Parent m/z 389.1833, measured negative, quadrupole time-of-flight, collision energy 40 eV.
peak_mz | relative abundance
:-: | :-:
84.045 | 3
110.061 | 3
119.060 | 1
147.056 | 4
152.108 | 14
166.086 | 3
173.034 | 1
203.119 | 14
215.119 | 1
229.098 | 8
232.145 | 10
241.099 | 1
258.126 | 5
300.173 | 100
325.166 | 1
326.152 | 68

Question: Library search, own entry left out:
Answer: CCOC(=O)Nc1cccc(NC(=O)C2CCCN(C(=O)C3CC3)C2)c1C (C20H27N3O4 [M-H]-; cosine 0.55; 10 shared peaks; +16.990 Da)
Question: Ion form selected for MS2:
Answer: [M+HCOO]-
Question: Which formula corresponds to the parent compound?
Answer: C18H24N4O3
Question: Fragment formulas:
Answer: 326.152 C18H20N3O3-, 300.173 C17H22N3O2-, 203.119 C12H15N2O-
Question: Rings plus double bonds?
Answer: 9
Question: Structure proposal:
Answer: NC(=O)Nc1cccc(CNC(=O)C2CCCN(C(=O)C3CC3)C2)c1
Question: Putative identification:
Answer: N-{[3-(carbamoylamino)phenyl]methyl}-1-cyclopropanecarbonylpiperidine-3-carboxamide
